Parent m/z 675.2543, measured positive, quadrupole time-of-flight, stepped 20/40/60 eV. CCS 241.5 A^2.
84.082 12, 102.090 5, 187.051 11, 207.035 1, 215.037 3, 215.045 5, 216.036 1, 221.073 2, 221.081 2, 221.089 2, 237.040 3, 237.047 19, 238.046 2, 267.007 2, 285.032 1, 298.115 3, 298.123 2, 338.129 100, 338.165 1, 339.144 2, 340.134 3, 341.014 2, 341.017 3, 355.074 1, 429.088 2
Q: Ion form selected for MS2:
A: [2M+H]+
Q: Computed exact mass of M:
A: 337.1238
Q: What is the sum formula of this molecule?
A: C16H17F2N3O3
Q: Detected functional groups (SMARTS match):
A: amide; alcohol; benzene ring; piperidine; pyrazole
Q: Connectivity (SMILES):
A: O=C(c1c[nH]nc1-c1cccc(OC(F)F)c1)N1CCC(O)CC1
Q: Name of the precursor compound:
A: 1-{3-[3-(difluoromethoxy)phenyl]-1H-pyrazole-4-carbonyl}piperidin-4-ol
